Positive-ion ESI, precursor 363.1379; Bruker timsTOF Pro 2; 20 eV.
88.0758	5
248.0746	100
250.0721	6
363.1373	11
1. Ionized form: [M+H]+
2. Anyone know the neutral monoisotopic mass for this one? 362.1300
3. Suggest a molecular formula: C18H22N2O4S
4. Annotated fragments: 248.0746 C13H14NO2S+, 88.0758 C4H10NO+
5. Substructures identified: ester, amide, aniline nitrogen, benzene ring, morpholine, thiophene
6. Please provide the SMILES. CCOC(=O)c1cc2cc(NC(C)C(=O)N3CCOCC3)ccc2s1
